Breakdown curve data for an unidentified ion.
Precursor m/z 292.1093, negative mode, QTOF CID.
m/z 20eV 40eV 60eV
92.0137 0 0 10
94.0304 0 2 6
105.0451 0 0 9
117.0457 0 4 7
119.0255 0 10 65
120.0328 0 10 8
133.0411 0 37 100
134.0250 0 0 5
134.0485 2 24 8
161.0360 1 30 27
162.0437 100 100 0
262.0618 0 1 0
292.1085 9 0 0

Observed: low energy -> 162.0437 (C8H6N2O2-) base peak; high energy -> 133.0411 (C7H5N2O-) base peak.
Adduct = [M-H]-
Fragments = 162.0437 C8H6N2O2-, 161.0360 C8H5N2O2-, 134.0485 C7H6N2O-, 133.0411 C7H5N2O-, 119.0255 C6H3N2O-
Formula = C17H15N3O2
Smiles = CC(Nc1ccc2c(c1)OCC(=O)N2)c1cccc(C#N)c1
